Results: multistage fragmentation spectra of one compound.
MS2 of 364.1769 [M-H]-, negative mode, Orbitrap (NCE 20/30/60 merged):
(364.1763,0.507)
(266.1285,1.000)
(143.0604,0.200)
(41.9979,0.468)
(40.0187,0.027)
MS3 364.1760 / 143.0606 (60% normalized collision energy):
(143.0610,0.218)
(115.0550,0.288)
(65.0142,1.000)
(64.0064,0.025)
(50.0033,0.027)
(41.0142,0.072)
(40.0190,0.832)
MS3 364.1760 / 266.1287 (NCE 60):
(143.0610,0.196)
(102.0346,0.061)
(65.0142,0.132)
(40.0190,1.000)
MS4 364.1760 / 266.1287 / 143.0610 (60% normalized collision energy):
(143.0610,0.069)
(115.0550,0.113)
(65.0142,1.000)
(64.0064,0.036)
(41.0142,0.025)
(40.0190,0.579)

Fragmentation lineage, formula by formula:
C20H22N5O2-, minus C11H15N3O2 gives C9H7N2-
C20H22N5O2-, minus C4H6N2O gives C16H16N3O-, minus C7H9NO gives C9H7N2-
{"formula": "C20H23N5O2", "name": "N-[1-(3-ETHYL-1,2,4-OXADIAZOL-5-YL)CYCLOHEXYL]-3-PHENYL-1H-PYRAZOLE-5-CARBOXAMIDE", "smiles": "CCc1noc(C2(NC(=O)c3cc(-c4ccccc4)n[nH]3)CCCCC2)n1"}
